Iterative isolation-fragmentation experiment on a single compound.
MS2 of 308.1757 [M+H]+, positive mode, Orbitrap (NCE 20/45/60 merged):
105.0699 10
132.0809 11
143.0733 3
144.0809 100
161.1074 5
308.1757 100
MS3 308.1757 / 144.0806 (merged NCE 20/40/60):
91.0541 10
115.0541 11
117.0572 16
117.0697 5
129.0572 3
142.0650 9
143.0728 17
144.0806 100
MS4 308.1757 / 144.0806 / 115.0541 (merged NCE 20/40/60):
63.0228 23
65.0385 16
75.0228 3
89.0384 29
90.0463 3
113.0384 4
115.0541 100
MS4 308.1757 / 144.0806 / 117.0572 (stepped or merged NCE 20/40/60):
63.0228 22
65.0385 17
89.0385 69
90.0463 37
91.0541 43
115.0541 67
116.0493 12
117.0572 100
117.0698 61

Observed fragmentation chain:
C19H22N3O+, minus C9H12N2O gives C10H10N+, minus CH3N gives C9H7+
C19H22N3O+, minus C9H12N2O gives C10H10N+, minus C2H3 gives C8H7N+
1. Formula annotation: C19H21N3O
2. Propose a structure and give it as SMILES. C1CC2Cc3ncccc3C2N1C(=O)NC(C)c1ccccc1
